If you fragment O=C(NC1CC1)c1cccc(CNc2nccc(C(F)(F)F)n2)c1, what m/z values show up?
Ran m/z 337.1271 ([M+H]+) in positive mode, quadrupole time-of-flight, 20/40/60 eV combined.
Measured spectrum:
[89.0392, 4], [147.0170, 11] [C5H2F3N2+], [155.0610, 5], [157.0767, 6], [174.0280, 4] [C6H3F3N3+], [176.0435, 15] [C6H5F3N3+], [190.0469, 5], [205.0578, 18], [210.0533, 17], [225.0643, 5], [252.0748, 10] [C12H9F3N3+], [280.0701, 100] [C13H9F3N3O+]
Ion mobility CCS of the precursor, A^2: 170.5
